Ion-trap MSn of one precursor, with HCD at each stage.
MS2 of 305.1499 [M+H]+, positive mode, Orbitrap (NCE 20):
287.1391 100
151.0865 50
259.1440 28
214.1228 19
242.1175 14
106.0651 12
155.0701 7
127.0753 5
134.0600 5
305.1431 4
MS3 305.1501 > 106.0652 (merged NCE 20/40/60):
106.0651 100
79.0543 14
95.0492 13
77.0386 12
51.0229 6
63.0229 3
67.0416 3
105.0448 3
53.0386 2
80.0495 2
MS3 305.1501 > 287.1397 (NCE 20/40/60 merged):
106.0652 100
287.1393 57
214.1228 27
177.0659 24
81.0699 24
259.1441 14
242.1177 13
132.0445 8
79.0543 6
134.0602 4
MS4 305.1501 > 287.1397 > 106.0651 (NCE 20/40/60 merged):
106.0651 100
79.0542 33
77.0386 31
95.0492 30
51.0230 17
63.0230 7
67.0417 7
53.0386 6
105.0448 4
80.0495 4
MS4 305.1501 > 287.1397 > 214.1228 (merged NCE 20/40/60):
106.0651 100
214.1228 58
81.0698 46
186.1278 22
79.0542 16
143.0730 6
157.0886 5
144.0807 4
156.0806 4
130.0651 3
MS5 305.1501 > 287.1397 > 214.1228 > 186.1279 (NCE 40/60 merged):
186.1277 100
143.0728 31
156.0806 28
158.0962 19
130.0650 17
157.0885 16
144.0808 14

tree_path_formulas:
C16H21N2O4+ -(C9H13NO4)-> C7H8N+
C16H21N2O4+ -(H2O)-> C16H19N2O3+ -(C9H11NO3)-> C7H8N+
C16H21N2O4+ -(H2O)-> C16H19N2O3+ -(C2H3NO2)-> C14H16NO+ -(CO)-> C13H16N+
formula: C16H20N2O4
smiles: NC(=O)Cc1ccc(NC(=O)C2CCCC(C(=O)O)C2)cc1
